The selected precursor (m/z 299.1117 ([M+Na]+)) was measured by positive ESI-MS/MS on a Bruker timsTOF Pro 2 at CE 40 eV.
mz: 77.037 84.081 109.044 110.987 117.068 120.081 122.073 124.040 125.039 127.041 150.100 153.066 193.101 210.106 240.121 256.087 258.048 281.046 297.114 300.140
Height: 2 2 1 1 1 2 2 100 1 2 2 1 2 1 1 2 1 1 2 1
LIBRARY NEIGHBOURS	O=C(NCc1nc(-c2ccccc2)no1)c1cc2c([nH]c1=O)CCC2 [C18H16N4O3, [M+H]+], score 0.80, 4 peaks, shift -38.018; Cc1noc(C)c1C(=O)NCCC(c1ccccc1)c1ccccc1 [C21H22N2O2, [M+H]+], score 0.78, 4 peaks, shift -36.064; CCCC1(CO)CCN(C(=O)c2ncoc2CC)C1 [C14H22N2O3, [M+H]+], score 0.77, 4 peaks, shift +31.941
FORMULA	C13H16N4O3
PRECURSOR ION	C13H16N4NaO3+
FRAGMENTS	124.040 C6H6NO2+
GROUPS	amide; pyrrolidine
SMILES	CCc1ocnc1C(=O)N1CCCC1c1noc(C)n1
